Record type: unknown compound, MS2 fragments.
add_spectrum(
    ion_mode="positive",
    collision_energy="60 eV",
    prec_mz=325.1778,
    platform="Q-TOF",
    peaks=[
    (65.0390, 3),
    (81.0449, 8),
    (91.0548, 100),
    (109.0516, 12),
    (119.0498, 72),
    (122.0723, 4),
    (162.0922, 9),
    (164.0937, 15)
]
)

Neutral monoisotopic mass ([M+H]+): 325.1778 - 1.0073 = 324.1705 Da
Mass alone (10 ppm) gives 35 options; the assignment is C17H20N6O, error +2.0 ppm, RDBE 11.
Annotated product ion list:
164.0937 C7H10N5+, loss of C10H11NO
162.0922 C10H12NO+, loss of C7H9N5
119.0498 C8H7O+, loss of C9H14N6
91.0548 C7H7+, loss of C10H14N6O
For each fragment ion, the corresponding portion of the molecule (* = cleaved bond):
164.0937 *Nc1c(C)c(C)nc2ncnn12
162.0922 *CCNC(=O)c1cccc(C)c1
119.0498 *C(=O)c1cccc(C)c1
91.0548 *c1cccc(C)c1
In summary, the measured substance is Cc1cccc(C(=O)NCCNc2c(C)c(C)nc3ncnn23)c1, of composition C17H20N6O.
